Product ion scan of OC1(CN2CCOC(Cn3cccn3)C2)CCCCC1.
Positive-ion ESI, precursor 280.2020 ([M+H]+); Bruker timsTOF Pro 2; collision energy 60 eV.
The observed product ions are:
{"mz": 67.0543, "i": 210}
{"mz": 80.0496, "i": 298}
{"mz": 81.0454, "i": 390}
{"mz": 93.0701, "i": 123}
{"mz": 94.0669, "i": 106}
{"mz": 95.0606, "i": 270}
{"mz": 95.0858, "i": 277}
{"mz": 107.0607, "i": 1000}
{"mz": 108.0812, "i": 118}
{"mz": 112.0763, "i": 117}
{"mz": 122.0971, "i": 106}
{"mz": 125.0714, "i": 518}
Ion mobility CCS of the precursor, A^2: 160.6
